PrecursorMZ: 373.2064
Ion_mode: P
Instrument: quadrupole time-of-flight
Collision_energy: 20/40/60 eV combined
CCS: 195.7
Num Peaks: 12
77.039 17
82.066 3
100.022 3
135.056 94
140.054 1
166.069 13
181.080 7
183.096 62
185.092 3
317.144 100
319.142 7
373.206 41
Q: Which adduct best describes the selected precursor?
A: [M+H]+
Q: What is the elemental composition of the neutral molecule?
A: C20H28N4OS
Q: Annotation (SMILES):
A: Cc1cnc(C2CCN(C(=O)c3cc(C4CC4)n(C(C)(C)C)n3)CC2)s1
